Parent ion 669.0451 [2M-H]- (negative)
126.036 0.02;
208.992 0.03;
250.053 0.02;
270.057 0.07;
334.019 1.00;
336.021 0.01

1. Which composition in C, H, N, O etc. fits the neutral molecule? C15H10FNO5S
2. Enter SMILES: O=c1ccc2cc(S(=O)(=O)Nc3cc(O)cc(F)c3)ccc2o1
3. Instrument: Bruker timsTOF Pro 2
4. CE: 60 eV
5. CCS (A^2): 284.0
